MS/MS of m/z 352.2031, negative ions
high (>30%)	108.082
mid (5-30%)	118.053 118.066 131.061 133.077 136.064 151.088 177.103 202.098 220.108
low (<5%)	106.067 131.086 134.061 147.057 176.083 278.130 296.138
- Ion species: [M-H]-
- what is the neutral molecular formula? C21H27N3O2
- Annotate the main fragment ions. 151.088 C8H11N2O-, 133.077 C8H9N2-, 108.082 C7H10N-
- SMILES: CCc1c(C(=O)N2C(C)CC(c3ccccc3)C2C)[nH]c(C)c1C(N)=O
- MS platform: Bruker timsTOF Pro 2
- Collision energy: 60 eV
- Collision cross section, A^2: 192.3
